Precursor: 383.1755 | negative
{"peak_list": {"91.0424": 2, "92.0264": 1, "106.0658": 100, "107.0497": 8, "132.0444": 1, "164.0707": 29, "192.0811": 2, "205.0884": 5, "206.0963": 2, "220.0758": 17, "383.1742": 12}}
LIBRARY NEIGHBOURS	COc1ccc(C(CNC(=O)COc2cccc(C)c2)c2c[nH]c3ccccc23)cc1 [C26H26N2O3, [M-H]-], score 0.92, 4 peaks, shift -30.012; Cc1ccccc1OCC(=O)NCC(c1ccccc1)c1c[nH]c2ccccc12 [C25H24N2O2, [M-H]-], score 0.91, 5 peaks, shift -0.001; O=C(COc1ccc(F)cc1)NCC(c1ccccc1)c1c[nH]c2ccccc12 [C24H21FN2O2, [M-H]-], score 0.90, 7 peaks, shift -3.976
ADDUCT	[M-H]-
FORMULA	C25H24N2O2
SMILES	Cc1cccc(OCC(=O)NCC(c2ccccc2)c2c[nH]c3ccccc23)c1
NAME	N-[2-(1H-indol-3-yl)-2-phenylethyl]-2-(3-methylphenoxy)acetamide
INSTRUMENT	Orbitrap ID-X, MSn scans merged into one pseudo-MS2
COLLISION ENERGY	stepped or merged NCE 20/30/40/60
